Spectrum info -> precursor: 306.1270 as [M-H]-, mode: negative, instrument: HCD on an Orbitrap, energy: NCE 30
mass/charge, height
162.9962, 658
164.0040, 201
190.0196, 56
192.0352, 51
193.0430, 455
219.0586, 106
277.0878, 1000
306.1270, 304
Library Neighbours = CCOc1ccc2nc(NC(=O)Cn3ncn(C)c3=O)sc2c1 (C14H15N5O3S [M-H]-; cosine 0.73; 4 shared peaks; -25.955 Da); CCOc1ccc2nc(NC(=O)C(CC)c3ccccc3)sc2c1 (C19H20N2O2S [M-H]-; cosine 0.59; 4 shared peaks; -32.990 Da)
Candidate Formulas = C17H22ClNO2 (+1.2 ppm), C15H21N3O2S (-3.8 ppm), C13H20F3N3S (+4.1 ppm), C11H17N9S (+4.9 ppm); 16 CHNOPSFCl formulas within 5 ppm
Formula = C15H21N3O2S
Precursor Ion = C15H20N3O2S-
Fragments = 277.0878 C13H15N3O2S-, 219.0586 C11H11N2OS-, 193.0430 C9H9N2OS-, 192.0352 C9H8N2OS-, 190.0196 C9H6N2OS-, 164.0040 C7H4N2OS-, 162.9962 C7H3N2OS-
Rdbe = 7
Name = Fabomotizole
Smiles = C1CN(CCSc2nc3ccc(OCC)cc3[nH]2)CCO1
